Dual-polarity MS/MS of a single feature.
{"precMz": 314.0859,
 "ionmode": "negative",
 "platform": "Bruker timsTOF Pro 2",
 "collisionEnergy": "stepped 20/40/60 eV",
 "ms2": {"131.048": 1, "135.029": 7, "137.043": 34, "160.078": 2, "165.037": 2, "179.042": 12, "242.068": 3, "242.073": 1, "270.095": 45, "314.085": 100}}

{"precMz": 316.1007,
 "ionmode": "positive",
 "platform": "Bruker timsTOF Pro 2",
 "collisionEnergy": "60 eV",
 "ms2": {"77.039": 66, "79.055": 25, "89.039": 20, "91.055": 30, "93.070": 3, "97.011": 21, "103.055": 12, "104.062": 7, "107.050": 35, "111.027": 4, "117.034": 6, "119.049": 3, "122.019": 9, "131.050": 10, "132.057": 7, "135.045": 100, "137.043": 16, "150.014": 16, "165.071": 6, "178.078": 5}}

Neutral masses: 315.0932 from 314.0859 as [M-H]-, 315.0934 from 316.1007 as [M+H]+.
Q: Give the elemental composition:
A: C17H17NO3S
Q: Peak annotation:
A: from the [M-H]- precursor, 270.095 C16H16NOS-, 179.042 C9H9NOS-, 137.043 C8H9S-, 135.029 C8H7S-
Q: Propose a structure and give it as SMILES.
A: Cc1ccsc1C1CC1C(=O)NCc1cccc(C(=O)O)c1
Q: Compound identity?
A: 3-({[2-(3-methylthiophen-2-yl)cyclopropyl]formamido}methyl)benzoic acid
